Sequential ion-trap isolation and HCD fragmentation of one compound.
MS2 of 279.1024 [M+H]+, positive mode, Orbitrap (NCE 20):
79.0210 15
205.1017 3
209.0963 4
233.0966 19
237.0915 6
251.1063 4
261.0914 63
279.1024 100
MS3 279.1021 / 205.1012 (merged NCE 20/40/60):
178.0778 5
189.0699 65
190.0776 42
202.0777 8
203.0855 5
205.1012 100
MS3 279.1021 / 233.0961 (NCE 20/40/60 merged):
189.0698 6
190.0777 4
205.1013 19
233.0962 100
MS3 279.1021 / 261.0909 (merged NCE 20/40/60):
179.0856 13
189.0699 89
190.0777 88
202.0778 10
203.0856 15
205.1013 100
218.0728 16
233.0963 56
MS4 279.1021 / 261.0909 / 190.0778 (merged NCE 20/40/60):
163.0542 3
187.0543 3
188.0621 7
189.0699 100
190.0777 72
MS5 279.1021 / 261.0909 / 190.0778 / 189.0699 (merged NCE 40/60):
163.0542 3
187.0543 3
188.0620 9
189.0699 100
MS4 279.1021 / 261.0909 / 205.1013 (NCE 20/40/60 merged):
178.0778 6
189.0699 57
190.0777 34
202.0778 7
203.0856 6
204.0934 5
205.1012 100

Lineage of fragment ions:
C18H15O3+, minus C2H2O3 gives C16H13+
C18H15O3+, minus CH2O2 gives C17H13O+
C18H15O3+, minus H2O gives C18H13O2+, minus C3H3O2 gives C15H10+, minus H gives C15H9+
C18H15O3+, minus H2O gives C18H13O2+, minus C2O2 gives C16H13+
- Predicted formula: C18H14O3
- Chemical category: Prenol lipids / Diterpenoids
- Substance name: Dihydrotanshinone I
- Elucidated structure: Cc1cccc2c3c(ccc12)C1=C(C(=O)C3=O)C(C)CO1
- Which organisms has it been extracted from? Salvia miltiorrhiza, Salvia yunnanensis and others
